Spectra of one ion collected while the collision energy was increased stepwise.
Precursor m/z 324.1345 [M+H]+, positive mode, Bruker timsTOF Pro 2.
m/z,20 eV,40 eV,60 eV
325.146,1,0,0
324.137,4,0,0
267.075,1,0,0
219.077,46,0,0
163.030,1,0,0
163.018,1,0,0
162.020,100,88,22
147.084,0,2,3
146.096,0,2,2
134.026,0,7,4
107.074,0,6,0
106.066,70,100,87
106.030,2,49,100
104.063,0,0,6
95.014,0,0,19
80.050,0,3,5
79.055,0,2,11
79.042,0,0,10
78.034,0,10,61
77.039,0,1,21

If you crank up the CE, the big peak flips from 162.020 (C8H4NO3+) to 106.030 (C6H4NO+).
Question: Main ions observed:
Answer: 219.077 C11H11N2O3+; 162.020 C8H4NO3+; 106.066 C7H8N+; 106.030 C6H4NO+; 78.034 C5H4N+; 77.039 C6H5+
Question: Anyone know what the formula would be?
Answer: C18H17N3O3
Question: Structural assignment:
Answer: c1ccc(-c2ocnc2C(=O)N(C2CC2)C(C)c2cccnc2)o1
